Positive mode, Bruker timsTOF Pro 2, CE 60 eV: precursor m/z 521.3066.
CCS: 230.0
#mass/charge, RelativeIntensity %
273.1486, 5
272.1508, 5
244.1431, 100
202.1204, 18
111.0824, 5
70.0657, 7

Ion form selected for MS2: [2M+Na]+
Neutral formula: C12H19N5O
Diagnostic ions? 70.0657 = pyrrolinium (proline/pyrrolidine immonium)
Count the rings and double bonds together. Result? 6
Structure, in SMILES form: C1(C)(C)CC(C(=O)N2CCCC2c2nnn[nH]2)C1
